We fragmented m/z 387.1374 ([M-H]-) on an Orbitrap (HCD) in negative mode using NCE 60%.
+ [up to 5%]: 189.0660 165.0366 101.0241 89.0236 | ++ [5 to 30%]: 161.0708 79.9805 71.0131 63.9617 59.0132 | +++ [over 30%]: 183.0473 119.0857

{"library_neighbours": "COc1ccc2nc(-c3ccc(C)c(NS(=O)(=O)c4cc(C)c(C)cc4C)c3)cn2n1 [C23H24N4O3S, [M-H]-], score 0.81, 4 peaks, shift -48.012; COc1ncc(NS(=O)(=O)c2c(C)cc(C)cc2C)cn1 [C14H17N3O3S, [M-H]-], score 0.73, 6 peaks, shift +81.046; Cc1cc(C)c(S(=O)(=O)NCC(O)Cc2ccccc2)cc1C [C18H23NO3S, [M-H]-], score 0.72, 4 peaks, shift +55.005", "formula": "C20H24N2O4S", "fragments": "183.0473 C9H11O2S-, 161.0708 C9H9N2O-, 119.0857 C9H11-, 79.9805 H2NO2S-, 63.9617 O2S-", "smiles": "COc1ccc(NS(=O)(=O)c2c(C)cc(C)cc2C)cc1N1CCCC1=O"}
